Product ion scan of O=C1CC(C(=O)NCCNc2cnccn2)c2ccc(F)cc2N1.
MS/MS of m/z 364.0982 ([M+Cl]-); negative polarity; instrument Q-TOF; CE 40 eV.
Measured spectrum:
164.052 ... 100 [C9H7FNO-] / 146.043 ... 21 [C9H5FN-] / 162.036 ... 20 [C9H5FNO-] / 149.029 ... 7 / 94.041 ... 6 [C4H4N3-] / 147.042 ... 6 / 283.111 ... 5 / 162.040 ... 5 / 328.121 ... 5 [C16H15FN5O2-] / 146.038 ... 5 / 310.112 ... 3 [C16H13FN5O-] / 207.056 ... 3
CCS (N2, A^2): 182.5
